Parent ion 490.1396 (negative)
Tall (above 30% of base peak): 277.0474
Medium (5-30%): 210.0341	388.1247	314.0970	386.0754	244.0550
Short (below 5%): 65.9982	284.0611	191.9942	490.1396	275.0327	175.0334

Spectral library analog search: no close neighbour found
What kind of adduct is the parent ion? [M-H]-
Candidate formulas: C23H22N7O4P (-0.4 ppm), C14H19F6N9O4 (+0.9 ppm), C11H26ClF4N9O4S (+3.2 ppm), C25H25N5O2S2 (+3.9 ppm); 178 CHNOPSFCl formulas within 5 ppm
Which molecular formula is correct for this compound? C25H25N5O2S2
Report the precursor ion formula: C25H24N5O2S2-
Label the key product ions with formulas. 386.0754 C17H16N5O2S2-; 314.0970 C16H16N3O2S-; 277.0474 C13H13N2OS2-; 244.0550 C12H10N3OS-; 210.0341 C8H8N3O2S-
Output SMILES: s1cc(-c2ccccc2)nc1NC(=O)C(CC)Sc1nc(=O)cc(N)n1CCc1ccccc1
Which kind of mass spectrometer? Orbitrap ID-X
CE: 15% (normalized)
